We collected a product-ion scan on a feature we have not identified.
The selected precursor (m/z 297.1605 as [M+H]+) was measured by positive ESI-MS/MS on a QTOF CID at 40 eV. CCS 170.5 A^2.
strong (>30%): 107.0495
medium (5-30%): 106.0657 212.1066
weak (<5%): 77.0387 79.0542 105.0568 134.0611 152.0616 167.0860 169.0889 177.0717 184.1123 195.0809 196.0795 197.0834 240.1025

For [M+H]+ the neutral molecule weighs 297.1605 - 1.0073 = 296.1532.
Candidate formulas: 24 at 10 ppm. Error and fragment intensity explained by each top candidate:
C11H20N8S +0.2 ppm, 89%
C18H20N2O2 +2.5 ppm, 98%
C11H17FN8O +7.7 ppm, 98%
C13H18F2N6 -9.7 ppm, 87%
Tie-break: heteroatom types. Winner C18H20N2O2 (+2.5 ppm, RDBE 10); runner-up C11H17FN8O needs more element kinds.
Fragment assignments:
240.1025 C15H14NO2+, loss of C3H7N
212.1066 C14H14NO+, loss of C4H7NO
197.0834 C13H11NO+, loss of C5H10NO
195.0809 C14H11O+, loss of C4H10N2O
107.0495 C7H7O+, loss of C11H14N2O; hydroxybenzyl
106.0657 C7H8N+, loss of C11H13NO2
Observed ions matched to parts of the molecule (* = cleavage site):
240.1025 *C(=O)c1ccc(C)c(NCc2ccc(O)cc2)c1
212.1066 *c1ccc(C)c(NCc2ccc(O)cc2)c1
197.0834 *c1ccc(*)c(NCc2ccc(O)cc2)c1
107.0495 *Cc1ccc(O)cc1
The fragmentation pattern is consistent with Cc1ccc(C(=O)NC2CC2)cc1NCc1ccc(O)cc1, formula C18H20N2O2.
